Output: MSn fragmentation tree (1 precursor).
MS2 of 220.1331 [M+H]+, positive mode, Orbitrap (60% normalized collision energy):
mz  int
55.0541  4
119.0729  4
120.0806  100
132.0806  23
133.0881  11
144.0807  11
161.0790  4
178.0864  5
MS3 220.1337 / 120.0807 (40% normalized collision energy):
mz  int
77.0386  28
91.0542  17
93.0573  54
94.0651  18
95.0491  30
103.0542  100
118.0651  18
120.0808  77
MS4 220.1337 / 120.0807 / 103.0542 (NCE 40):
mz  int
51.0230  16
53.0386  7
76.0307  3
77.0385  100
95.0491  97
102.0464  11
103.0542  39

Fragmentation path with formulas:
C13H18NO2+, minus C5H8O2 gives C8H10N+, minus H3N gives C8H7+
{"formula": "C13H17NO2", "class": "Phenylpropanoids and polyketides > Phenylpropanoic acids", "smiles": "C=C(C)CNc1ccc(C(C)C(=O)O)cc1", "name": "alminoprofen"}
